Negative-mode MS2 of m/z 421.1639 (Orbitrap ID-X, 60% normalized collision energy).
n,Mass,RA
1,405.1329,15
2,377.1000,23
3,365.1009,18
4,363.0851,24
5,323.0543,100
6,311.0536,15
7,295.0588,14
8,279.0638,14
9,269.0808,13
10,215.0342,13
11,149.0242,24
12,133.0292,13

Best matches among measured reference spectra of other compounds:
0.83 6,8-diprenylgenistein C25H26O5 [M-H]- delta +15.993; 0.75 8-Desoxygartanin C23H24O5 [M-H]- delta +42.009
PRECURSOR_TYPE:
[M-H]-
Anyone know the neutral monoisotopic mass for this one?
422.1729
Formula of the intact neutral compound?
C25H26O6
Write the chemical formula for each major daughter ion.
405.1329 C24H21O6-, 365.1009 C21H17O6-, 311.0536 C17H11O6-
What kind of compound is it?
Isoflavans
Structure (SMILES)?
CC(C)=CCc1c(O)c(CC=C(C)C)c2occ(-c3ccc(O)c(O)c3)c(=O)c2c1O
Identified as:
6,8-Diprenylorobol
Reported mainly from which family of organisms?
Fabaceae
